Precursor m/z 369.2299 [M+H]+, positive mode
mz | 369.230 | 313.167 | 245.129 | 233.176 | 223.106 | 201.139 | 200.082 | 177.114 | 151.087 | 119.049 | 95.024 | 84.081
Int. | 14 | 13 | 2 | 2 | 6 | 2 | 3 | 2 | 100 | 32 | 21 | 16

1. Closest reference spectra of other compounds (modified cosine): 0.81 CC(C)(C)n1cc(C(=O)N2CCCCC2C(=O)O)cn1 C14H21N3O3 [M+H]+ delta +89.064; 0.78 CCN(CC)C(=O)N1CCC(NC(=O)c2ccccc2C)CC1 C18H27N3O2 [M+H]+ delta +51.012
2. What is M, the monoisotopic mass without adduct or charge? 368.2212
3. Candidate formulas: C18H29FN4O3 (+0.7 ppm), C11H29FN10OS (-1.2 ppm), C13H30ClFN8O (+3.0 ppm), C12H30FN8O2P (+3.5 ppm), C21H28N4O2 (+3.8 ppm); 18 CHNOPSFCl formulas within 5 ppm
4. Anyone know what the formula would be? C21H28N4O2
5. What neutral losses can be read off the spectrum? C4H8 (butene) to 313.167
6. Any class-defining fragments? 84.081 = tetrahydropyridinium (piperidine type)
7. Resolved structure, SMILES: Cc1ccccc1C(=O)NC1CCN(C(=O)c2cnn(C(C)(C)C)c2)CC1
8. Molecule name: N-[1-(1-tert-butyl-1H-pyrazole-4-carbonyl)piperidin-4-yl]-2-methylbenzamide
9. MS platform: Orbitrap ID-X
10. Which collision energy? 20% (normalized)
